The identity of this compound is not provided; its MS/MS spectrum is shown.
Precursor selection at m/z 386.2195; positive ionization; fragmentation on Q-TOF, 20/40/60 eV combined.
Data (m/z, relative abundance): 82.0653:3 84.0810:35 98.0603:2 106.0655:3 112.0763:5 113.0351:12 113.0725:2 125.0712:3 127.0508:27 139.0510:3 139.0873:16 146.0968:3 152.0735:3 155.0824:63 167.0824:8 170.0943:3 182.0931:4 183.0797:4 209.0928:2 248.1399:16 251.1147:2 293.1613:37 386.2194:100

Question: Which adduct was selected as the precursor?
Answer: [M+H]+
Question: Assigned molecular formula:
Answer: C20H27N5O3
Question: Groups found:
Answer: lactam; urea; benzene ring
Question: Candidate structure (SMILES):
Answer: CC(C)c1noc(CCNC(=O)N(C)C2CCCN(c3ccccc3)C2=O)n1
Question: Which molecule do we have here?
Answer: 1-methyl-1-(2-oxo-1-phenylpiperidin-3-yl)-3-{2-[3-(propan-2-yl)-1,2,4-oxadiazol-5-yl]ethyl}urea
